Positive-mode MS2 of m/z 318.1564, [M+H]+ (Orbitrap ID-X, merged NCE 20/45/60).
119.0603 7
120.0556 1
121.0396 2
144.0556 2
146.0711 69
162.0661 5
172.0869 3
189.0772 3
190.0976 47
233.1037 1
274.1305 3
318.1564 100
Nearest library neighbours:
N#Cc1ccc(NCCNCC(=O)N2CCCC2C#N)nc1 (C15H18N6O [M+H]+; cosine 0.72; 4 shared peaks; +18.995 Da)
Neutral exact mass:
317.1488
Provide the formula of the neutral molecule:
C15H19N5O3
What's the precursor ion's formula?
C15H20N5O3+
MS2 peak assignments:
119.0603 C7H7N2+
SMILES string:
C1CN(c2cc(-c3noc(C(=O)NC(C)C)n3)ccn2)CCO1
Identity:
3-[2-(MORPHOLIN-4-YL)PYRIDIN-4-YL]-N-(PROPAN-2-YL)-1,2,4-OXADIAZOLE-5-CARBOXAMIDE
